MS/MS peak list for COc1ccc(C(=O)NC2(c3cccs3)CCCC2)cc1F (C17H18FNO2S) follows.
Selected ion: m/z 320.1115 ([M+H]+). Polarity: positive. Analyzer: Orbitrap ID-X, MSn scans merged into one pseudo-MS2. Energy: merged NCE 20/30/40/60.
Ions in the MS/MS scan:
strong (>30%): 97.011 [C5H5S+] 151.057 [C9H11S+]
medium (5-30%): 170.061 [C8H9FNO2+] 67.054 [C5H7+] 153.034 [C8H6FO2+] 53.039 [C4H5+] 127.055 [C7H8FO+] 44.979
weak (<5%): 44.013 [CH2NO+] 112.032 [C6H5FO+] 79.054 [C6H7+] 75.023 [C6H3+] 77.038 [C6H5+] 110.017 [C6H3FO+] 123.035
